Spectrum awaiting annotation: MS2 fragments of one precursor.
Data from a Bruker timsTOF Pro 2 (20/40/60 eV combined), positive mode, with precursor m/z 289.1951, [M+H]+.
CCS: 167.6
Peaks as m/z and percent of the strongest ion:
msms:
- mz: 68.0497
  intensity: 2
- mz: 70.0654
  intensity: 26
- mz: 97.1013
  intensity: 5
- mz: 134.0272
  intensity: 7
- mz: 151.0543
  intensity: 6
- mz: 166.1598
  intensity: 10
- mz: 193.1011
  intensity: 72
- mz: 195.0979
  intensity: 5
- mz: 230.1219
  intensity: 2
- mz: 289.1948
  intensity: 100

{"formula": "C14H28N2O2S", "name": "1-(3-methylhex-5-en-2-yl)-N-(propan-2-yl)pyrrolidine-3-sulfonamide", "smiles": "C(C)(C(C)CC=C)N1CCC(S(=O)(=O)NC(C)C)C1"}
